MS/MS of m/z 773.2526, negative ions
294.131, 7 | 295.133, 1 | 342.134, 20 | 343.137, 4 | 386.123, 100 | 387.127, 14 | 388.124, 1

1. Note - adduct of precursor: [2M-H]-
2. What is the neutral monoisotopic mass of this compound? 387.1304
3. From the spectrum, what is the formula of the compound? C21H22FNO3S
4. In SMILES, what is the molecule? CSCc1cc(C(=O)N2CCC(C(=O)O)(c3ccccc3)CC2)ccc1F
5. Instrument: Bruker timsTOF Pro 2
6. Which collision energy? 20 eV
7. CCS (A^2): 279.0
